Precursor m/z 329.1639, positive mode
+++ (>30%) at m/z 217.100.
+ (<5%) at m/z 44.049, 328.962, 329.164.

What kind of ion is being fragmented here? [M+H]+
Molecular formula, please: C14H24N4O3S
Key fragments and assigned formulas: 217.100 C9H17N2O2S+
Identify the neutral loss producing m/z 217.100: C5H8N2O
Which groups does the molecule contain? tertiary amine; sulfonamide; piperidine
Give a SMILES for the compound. O=S(=O)(NC1CCN(Cc2nc(C(C)C)no2)CC1)C1CC1
Proper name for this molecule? N-(1-{[3-(propan-2-yl)-1,2,4-oxadiazol-5-yl]methyl}piperidin-4-yl)cyclopropanesulfonamide
Which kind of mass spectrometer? Orbitrap ID-X
Which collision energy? 20% (normalized)
